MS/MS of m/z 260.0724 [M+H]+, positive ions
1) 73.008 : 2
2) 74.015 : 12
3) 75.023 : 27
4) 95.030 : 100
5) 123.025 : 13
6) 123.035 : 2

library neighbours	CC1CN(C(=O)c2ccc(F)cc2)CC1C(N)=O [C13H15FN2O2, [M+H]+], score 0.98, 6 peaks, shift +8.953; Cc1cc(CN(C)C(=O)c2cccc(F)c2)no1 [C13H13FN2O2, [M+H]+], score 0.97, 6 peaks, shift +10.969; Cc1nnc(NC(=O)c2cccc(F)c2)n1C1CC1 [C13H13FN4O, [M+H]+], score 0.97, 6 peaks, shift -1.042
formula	C14H10FNO3
precursor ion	C14H11FNO3+
fragments	123.025 C7H4FO+; 95.030 C6H4F+; 75.023 C6H3+
smiles	c1cc(C(=O)Nc2ccc(C(=O)O)cc2)ccc1F
name	4-(4-fluorobenzamido)benzoic acid
instrument	Bruker timsTOF Pro 2
collision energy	60 eV
ccs	158.8
